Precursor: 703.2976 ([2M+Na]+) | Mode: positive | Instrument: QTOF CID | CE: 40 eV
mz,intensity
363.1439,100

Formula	C18H20N4O3
Precursor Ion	C36H40N8NaO6+
